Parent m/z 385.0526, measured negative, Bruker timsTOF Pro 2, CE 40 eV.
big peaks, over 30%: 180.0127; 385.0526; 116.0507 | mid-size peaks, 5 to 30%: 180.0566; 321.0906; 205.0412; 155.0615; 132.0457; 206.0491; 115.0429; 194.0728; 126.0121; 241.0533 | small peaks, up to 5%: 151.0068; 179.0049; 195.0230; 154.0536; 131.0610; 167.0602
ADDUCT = [M-H]-
NEUTRAL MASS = 386.0604
PRECURSOR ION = C18H14ClN4O2S-
FORMULA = C18H15ClN4O2S
RDBE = 13
GROUPS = nitrile; sulfonamide; benzene ring; pyrazole; aryl chloride
SMILES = Cc1cc(NS(=O)(=O)c2cccc(CC#N)c2)n(-c2ccc(Cl)cc2)n1
NAME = N-[1-(4-chlorophenyl)-3-methyl-1H-pyrazol-5-yl]-3-(cyanomethyl)benzene-1-sulfonamide
